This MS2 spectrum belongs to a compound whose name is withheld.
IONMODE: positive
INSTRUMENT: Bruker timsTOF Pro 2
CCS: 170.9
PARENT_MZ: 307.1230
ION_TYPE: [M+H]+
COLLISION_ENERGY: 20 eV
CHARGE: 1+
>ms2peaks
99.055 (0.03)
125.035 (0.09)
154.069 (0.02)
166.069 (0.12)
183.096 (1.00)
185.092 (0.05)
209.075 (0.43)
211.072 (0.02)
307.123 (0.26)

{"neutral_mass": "306.1150", "precursor_ion": "C14H19N4O2S+", "fragments": "209.075 C10H13N2OS+; 183.096 C9H15N2S+; 166.069 C9H12NS+; 125.035 C5H5N2O2+; 99.055 C4H7N2O+", "formula": "C14H18N4O2S", "smiles": "s1c(C)nc2c1CCCC2CNC(=O)Nc1cc(C)on1"}
